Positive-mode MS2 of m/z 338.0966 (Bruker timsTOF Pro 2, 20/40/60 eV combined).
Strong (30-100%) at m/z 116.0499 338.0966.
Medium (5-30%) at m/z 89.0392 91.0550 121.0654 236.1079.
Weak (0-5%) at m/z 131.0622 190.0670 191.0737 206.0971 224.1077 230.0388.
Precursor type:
[M+H]+
Calc. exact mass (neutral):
337.0885
Deduce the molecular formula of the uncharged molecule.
C18H15N3O2S
Enter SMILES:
COc1ccccc1Cc1nnc(SCc2cccc(C#N)c2)o1
